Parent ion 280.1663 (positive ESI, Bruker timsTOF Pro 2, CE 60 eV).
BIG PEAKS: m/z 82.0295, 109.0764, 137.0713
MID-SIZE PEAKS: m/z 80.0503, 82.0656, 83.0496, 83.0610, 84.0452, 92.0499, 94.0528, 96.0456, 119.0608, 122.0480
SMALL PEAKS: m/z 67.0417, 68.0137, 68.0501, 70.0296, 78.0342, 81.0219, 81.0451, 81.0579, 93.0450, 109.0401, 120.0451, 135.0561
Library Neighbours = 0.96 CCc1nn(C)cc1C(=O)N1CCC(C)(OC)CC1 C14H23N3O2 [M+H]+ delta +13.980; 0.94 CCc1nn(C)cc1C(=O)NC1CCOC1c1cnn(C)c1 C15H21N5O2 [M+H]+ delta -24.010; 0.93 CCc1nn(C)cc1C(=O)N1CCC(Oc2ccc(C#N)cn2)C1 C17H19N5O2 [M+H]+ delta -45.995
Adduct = [M+H]+
Formula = C14H21N3O3
Precursor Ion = C14H22N3O3+
Fragments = 137.0713 C7H9N2O+, 122.0480 C6H6N2O+, 109.0764 C6H9N2+, 94.0528 C5H6N2+, 92.0499 C6H6N+, 83.0496 C5H7O+, 82.0656 C5H8N+, 82.0295 C4H4NO+
Rdbe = 6
Smiles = CCc1nn(C)cc1C(=O)N1CCOC2(CCOC2)C1
